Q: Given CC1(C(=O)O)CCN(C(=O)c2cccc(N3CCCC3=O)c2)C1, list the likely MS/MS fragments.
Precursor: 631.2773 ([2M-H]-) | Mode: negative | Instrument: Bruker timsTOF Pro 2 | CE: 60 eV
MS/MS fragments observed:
- 30-100%: 271.1459 [C16H19N2O2-] / 315.1360 [C17H19N2O4-]
- 5-30%: 203.0827 [C11H11N2O2-] / 160.0765 [C10H10NO-]
- 0-5%: 285.1250 [C16H17N2O3-]
Ion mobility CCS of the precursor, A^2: 241.5
